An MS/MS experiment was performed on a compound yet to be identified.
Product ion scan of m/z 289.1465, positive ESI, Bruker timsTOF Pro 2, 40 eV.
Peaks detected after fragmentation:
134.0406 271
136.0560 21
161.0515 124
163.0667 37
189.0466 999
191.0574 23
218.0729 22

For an [M+H]+ ion, the uncharged species has mass 289.1465 - 1.0073 = 288.1392 Da.
For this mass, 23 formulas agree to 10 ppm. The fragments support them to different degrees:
C7H19ClF2N8 +1.0 ppm, 70%
C15H17FN4O +2.0 ppm, 98%
C7H21FN6O3S +4.3 ppm, 98%
Candidate C15H17FN4O preferred (+2.0 ppm, RDBE 9); candidates such as C7H21FN6O3S achieve the same coverage only with more heteroatom kinds.
With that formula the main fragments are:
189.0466 C10H6FN2O+, loss of C5H12N2
163.0667 C9H8FN2+, loss of C6H10N2O
161.0515 C9H6FN2+, loss of C6H12N2O
Fragment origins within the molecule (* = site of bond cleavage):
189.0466 *C(=O)c1cncn1-c1ccc(F)cc1
163.0667 *c1cncn1-c1ccc(F)cc1
161.0515 *c1cncn1-c1ccc(F)cc1
The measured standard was 1-{1-[1-(4-fluorophenyl)-1H-imidazole-5-carbonyl]pyrrolidin-3-yl}methanamine (C15H17FN4O), SMILES NCC1CCN(C(=O)c2cncn2-c2ccc(F)cc2)C1.
